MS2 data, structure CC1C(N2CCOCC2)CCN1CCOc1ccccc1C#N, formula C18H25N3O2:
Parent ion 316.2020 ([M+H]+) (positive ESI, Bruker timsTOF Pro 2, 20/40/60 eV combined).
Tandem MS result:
High, 30-100%: m/z 229.1338, 316.2020, 96.0808
Mid, 5-30%: m/z 175.0871, 146.0605, 111.1043, 83.0728, 110.0966, 201.1024, 82.0652, 68.0493
Low, 0-5%: m/z 91.0542, 120.0448, 288.1698, 142.1229, 119.0496
